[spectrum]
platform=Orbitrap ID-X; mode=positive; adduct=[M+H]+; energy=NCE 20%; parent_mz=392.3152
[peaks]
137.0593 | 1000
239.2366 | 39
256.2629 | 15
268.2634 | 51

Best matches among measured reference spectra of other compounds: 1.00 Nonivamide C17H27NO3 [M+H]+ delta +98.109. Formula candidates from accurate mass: C19H42ClN5O (+0.3 ppm), C18H42N5O2P (+0.8 ppm), C22H43F2NS (-1.3 ppm), C24H41NO3 (-1.8 ppm), C22H40F3NO (+4.4 ppm); 8 CHNOPSFCl formulas within 5 ppm. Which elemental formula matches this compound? C24H41NO3. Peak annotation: 268.2634 C17H34NO+, 239.2366 C16H31O+, 137.0593 C8H9O2+. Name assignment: Palvanil. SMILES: CCCCCCCCCCCCCCCC(=O)NCc1ccc(O)c(OC)c1.
